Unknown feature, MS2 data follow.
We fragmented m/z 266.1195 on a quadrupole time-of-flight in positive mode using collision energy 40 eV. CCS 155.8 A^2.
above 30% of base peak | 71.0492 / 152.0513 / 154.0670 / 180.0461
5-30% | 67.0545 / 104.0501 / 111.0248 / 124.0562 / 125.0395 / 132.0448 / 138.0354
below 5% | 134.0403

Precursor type [M+H]+; M(neutral) = 266.1195 - 1.0073 = 265.1122 Da.
There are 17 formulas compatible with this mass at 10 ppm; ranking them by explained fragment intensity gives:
C14H16FNO3 +3.0 ppm, 100%
C7H13F2N7O2 +8.8 ppm, 95%
C7H16FN7OS +0.4 ppm, 94%
C14H19NO2S -5.4 ppm, 93%
Note: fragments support C14H16FNO3 best. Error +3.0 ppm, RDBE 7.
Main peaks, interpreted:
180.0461 C9H7FNO2+, loss of C5H10O
154.0670 C8H9FNO+, loss of C6H8O2
152.0513 C8H7FNO+, loss of C6H10O2
138.0354 C7H5FNO+, loss of C7H12O2
124.0562 C7H7FN+, loss of C7H10O3
111.0248 C6H4FO+, loss of C8H13NO2
71.0492 C4H7O+, loss of C10H10FNO2
Each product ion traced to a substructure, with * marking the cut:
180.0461 *C(=O)N1CCOc2ccc(F)cc21
154.0670 *N1CCOc2ccc(F)cc21
152.0513 *N1CCOc2ccc(F)cc21
111.0248 *Oc1ccc(F)cc1*
All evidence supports C14H16FNO3 with the connectivity O=C(CC1CCCO1)N1CCOc2ccc(F)cc21.
Stereo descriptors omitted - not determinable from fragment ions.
